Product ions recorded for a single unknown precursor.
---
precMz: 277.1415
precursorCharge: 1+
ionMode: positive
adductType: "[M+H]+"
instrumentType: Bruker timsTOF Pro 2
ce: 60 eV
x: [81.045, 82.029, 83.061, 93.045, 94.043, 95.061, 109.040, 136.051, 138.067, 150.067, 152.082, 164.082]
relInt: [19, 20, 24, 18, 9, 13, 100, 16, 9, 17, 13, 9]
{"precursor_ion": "C12H17N6O2+", "fragments": "152.082 C7H10N3O+; 150.067 C7H8N3O+; 136.051 C6H6N3O+; 109.040 C5H5N2O+; 93.045 C5H5N2+; 83.061 C4H7N2+; 82.029 C4H4NO+; 81.045 C4H5N2+", "formula": "C12H16N6O2", "name": "4-(4-methoxypyrimidin-2-yl)-2-[(1H-1,2,4-triazol-1-yl)methyl]morpholine", "smiles": "O(C)c1ccnc(N2CCOC(Cn3cncn3)C2)n1"}
